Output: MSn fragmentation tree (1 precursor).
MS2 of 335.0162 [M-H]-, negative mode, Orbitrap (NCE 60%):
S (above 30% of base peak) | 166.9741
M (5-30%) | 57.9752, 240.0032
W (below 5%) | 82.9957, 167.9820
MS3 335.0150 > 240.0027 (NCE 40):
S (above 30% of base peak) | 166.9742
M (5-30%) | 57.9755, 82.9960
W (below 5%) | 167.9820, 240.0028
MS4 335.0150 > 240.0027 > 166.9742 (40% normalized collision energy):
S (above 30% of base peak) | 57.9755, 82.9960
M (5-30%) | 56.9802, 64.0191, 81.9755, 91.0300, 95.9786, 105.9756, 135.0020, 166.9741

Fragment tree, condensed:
C14H11N2O4S2- -(C5H3O2)-> C9H8N2O2S2- -(C3H5O2)-> C6H3N2S2-
FORMULA	C14H12N2O4S2
SMILES	CCOC(=O)c1sc(NC(=O)c2ccco2)c(SC#N)c1C
